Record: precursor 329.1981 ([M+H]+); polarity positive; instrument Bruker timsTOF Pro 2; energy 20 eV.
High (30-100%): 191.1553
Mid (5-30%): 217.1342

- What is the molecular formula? C18H24N4O2
- Fragment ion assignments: 217.1342 C13H17N2O+, 191.1553 C12H19N2+
- Which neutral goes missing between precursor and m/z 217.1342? C5H8N2O
- In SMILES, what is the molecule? Cc1cc(CNC(=O)N2CCN(c3cccc(C)c3C)CC2)no1
